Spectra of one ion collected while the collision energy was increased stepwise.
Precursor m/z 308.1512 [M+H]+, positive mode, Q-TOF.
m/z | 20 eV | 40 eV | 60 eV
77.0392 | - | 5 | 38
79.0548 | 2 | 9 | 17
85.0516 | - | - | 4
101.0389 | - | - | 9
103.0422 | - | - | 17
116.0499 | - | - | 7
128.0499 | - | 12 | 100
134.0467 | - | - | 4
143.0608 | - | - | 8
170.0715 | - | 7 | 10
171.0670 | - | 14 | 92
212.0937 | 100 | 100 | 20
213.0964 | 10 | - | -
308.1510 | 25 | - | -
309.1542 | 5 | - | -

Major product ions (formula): 212.0937 C11H10N5+; 171.0670 C9H7N4+; 79.0548 C6H7+; 77.0392 C6H5+. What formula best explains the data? C17H17N5O. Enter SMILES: OCC1C=CC(Nc2cc(-c3ccccc3)nc3ncnn23)C1.
